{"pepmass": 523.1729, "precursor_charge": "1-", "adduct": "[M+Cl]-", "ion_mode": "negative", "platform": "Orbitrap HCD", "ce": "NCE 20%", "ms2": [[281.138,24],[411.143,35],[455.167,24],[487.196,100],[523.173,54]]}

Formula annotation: C26H32O9
Annotated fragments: 487.196 C26H31O9-, 281.138 C15H21O5-
Detected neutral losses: ClH (hydrogen chloride) to 487.196
Predicted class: Lipids and lipid-like molecules > Steroids and steroid derivatives > Steroid lactones
Putative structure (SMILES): C=C1CC2C3(C)C(=C(O)C(=O)C2(C)C2(C(=O)OC)C(=O)C(C)OC(=O)C12C)C(C)(C)C(=O)CC3O
